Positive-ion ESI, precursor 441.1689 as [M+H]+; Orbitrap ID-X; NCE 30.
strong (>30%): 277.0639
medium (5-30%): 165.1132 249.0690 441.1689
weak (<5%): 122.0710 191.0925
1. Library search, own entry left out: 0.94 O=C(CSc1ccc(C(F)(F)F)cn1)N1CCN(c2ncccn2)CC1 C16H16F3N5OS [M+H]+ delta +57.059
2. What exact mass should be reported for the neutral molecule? 440.1631
3. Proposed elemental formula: C21H24N6O3S
4. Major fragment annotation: 277.0639 C13H13N2O3S+, 249.0690 C12H13N2O2S+, 165.1132 C8H13N4+
5. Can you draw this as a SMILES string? COc1ccc(OC)c(Nc2nc(CC(=O)N3CCN(c4ncccn4)CC3)cs2)c1
